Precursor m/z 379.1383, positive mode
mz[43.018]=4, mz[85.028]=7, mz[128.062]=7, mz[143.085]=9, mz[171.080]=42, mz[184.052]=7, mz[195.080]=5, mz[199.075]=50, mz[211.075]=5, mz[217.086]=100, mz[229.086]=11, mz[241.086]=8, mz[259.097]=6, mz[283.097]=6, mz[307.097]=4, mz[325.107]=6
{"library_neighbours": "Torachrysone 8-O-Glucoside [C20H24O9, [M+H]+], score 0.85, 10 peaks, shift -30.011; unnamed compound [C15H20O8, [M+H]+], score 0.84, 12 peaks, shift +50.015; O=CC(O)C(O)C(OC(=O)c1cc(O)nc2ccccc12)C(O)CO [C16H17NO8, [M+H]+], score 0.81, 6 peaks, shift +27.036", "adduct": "[M+H]+", "neutral_mass": "378.1315", "candidate_formulas": "C13H23FN6O2S2 (+0.6 ppm), C14H23ClN4O6 (+1.1 ppm), C19H22O8 (-1.2 ppm); 65 CHNOPSFCl formulas within 5 ppm", "formula": "C19H22O8", "class": "Organooxygen compounds / Carbohydrates and carbohydrate conjugates", "smiles": "O(c1c(C(C)=O)c(C)cc2cccc(O)c12)C1OC(CO)C(O)C(O)C1O", "instrument": "Orbitrap ID-X", "collision_energy": "NCE 20/30/60 merged"}
